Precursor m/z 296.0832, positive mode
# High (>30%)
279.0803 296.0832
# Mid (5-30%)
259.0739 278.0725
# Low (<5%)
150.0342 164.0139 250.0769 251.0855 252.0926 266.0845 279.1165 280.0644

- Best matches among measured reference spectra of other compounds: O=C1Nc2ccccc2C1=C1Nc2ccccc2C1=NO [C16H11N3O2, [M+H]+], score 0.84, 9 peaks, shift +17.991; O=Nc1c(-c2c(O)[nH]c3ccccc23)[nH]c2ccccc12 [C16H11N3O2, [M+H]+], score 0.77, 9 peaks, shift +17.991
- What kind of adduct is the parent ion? [M+H]+
- Give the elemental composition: C16H10FN3O2
- Note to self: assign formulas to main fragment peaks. 279.0803 C16H10FN3O+, 278.0725 C16H9FN3O+, 259.0739 C16H9N3O+
- What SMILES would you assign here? c12ccc(F)cc1c(-c1[nH]c3ccccc3c1N=O)c(O)[nH]2
- Chemical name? 5'-fluoroindirubinoxime
- Instrument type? Orbitrap ID-X
- Which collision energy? 20% (normalized)
